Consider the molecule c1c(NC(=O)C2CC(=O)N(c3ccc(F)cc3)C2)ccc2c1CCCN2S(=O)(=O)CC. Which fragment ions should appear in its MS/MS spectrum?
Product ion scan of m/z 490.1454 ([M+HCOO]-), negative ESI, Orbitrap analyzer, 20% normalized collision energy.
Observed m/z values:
63.9619 Th, 6 = O2S- / 93.0009 Th, 93 = C2H5O2S- / 94.9802 Th, 4 / 227.0817 Th, 14 = C13H11N2O2- / 321.0905 Th, 6 = C15H17N2O4S- / 350.1301 Th, 100 / 444.1394 Th, 40 = C22H23FN3O4S-
